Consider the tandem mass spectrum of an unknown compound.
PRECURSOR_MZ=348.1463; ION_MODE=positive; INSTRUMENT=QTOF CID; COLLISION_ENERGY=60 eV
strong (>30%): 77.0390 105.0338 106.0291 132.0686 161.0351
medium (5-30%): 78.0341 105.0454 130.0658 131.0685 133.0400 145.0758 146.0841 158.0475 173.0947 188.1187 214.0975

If [M+H]+ is correct, the neutral compound is 348.1463 - 1.0073 = 347.1390 Da.
63 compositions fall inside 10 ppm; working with C19H17N5O2 (+2.3 ppm; RDBE 14).
Peak-by-peak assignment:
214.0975 C12H12N3O+, loss of C7H6N2O
188.1187 C11H14N3+, loss of C8H4N2O2
161.0351 C8H5N2O2+, loss of C11H13N3
133.0400 C7H5N2O+, loss of C12H13N3O
105.0454 C6H5N2+, loss of C13H13N3O2
105.0338 C7H5O+, loss of C12H13N5O
78.0341 C5H4N+, loss of C14H14N4O2
77.0390 C6H5+, loss of C13H13N5O2; phenyl
Putative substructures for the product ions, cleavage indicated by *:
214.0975 *C(=O)Nc1cccc(-n2nc(C)cc2C)c1
188.1187 *Nc1cccc(-n2nc(C)cc2C)c1
161.0351 *C(=O)c1cc(-c2ccco2)[nH]n1
133.0400 *c1cc(-c2ccco2)[nH]n1
Candidate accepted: Cc1cc(C)n(-c2cccc(NC(=O)c3cc(-c4ccco4)[nH]n3)c2)n1, C19H17N5O2.
